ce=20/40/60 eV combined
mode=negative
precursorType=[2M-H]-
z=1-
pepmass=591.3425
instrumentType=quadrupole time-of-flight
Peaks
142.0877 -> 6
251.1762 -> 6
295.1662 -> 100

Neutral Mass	296.1736
Formula	C15H24N2O4
Rdbe	5
Smiles	O=C(O)CC1CCN(C(=O)CN2CCCCCC2=O)CC1
